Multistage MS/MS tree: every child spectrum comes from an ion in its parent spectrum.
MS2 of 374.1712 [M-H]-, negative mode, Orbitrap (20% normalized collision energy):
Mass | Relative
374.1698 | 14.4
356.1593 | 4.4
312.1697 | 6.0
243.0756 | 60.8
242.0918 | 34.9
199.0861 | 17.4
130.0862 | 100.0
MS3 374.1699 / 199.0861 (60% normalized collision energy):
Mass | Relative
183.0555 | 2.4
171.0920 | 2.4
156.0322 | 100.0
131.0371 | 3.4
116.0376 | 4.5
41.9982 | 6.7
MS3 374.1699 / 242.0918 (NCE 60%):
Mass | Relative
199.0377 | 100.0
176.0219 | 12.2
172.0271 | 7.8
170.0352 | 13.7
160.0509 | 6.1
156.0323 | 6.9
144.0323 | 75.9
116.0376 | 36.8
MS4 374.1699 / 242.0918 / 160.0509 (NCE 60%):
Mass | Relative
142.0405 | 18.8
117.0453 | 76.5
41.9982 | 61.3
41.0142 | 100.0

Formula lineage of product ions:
C19H24N3O5-, minus C6H12O3 gives C13H12N3O2-
What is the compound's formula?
C19H25N3O5
Chemical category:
Organic acids and derivatives / Carboxylic acids and derivatives
What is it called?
EiM07-17671
Enter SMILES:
c1ccc2[nH]c(=O)n(C(C(=O)NC(C(=O)O)C(C)CC)C(C)C)c(=O)c2c1
